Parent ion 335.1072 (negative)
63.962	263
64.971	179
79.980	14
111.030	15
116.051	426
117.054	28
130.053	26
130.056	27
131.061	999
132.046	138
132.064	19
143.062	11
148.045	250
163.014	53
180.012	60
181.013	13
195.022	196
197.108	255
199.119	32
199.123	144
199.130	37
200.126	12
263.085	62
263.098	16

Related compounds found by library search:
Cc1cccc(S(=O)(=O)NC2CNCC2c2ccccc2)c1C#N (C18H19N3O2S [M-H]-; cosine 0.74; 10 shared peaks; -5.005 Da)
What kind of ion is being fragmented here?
[M-H]-
Formula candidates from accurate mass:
C16H20N2O4S (+0.3 ppm), C12H16N8O2S (+8.3 ppm), C9H20F3N4O4P (-8.8 ppm); 76 CHNOPSFCl formulas within 10 ppm
Write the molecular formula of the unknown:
C16H20N2O4S
Any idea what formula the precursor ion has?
C16H19N2O4S-
Main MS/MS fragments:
263.085 C13H15N2O2S-; 180.012 C8H6NO2S-; 148.045 C5H10NO2S-; 116.051 C8H6N-; 64.971 HO2S-; 63.962 O2S-
Compute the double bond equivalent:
8
Common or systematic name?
3-[N-cyclopentyl-3-(cyanomethyl)benzenesulfonamido]propanoic acid
Which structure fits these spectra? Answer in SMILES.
N#CCc1cccc(S(=O)(=O)N(CCC(=O)O)C2CCCC2)c1
Instrument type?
Bruker timsTOF Pro 2
CE:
60 eV
Collision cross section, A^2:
174.3
